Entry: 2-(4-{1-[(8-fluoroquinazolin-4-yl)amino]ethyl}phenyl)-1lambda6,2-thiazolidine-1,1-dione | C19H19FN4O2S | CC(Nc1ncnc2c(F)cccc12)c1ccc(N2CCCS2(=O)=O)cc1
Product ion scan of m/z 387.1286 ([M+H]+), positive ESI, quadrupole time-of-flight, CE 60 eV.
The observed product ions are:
- ABUNDANT, > 30 %: 104.0561, 132.0816, 224.0748
- LESS ABUNDANT, 5–30 %: 103.0546, 105.0701, 117.0590, 130.0657, 143.0735, 144.0812, 147.0360, 158.0972, 160.1128, 164.0628, 176.1078
- LOW ABUNDANCE, ≤ 5 %: 115.0551, 145.0894
CCS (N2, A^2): 190.2
